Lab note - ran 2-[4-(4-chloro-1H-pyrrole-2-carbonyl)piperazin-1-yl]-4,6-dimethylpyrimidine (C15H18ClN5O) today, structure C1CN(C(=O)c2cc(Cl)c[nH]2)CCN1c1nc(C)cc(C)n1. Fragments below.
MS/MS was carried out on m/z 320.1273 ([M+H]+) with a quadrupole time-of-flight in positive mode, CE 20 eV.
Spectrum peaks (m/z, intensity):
Abundant: 193.146 [C10H17N4+] | Less abundant: 150.103 [C8H12N3+] 219.125 [C11H15N4O+] 320.128 [C15H19ClN5O+]
